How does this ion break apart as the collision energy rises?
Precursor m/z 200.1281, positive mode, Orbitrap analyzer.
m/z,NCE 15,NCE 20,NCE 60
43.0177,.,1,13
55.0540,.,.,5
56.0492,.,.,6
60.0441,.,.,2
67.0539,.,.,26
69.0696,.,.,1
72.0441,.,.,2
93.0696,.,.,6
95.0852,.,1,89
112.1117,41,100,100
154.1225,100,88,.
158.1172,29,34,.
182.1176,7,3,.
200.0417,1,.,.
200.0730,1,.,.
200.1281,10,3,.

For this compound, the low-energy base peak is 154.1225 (C9H16NO+) and the high-energy base peak is 112.1117 (C7H14N+).
- Which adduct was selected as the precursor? [M+H]+
- What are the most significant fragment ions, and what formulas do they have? 158.1172 C8H16NO2+; 154.1225 C9H16NO+; 112.1117 C7H14N+; 95.0852 C7H11+; 67.0539 C5H7+; 43.0177 C2H3O+
- Molecular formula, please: C10H17NO3
- Report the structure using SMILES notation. CC(=O)NC1(C(=O)O)CCC(C)CC1
- Known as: 1-acetamido-4-methylcyclohexane-1-carboxylic acid
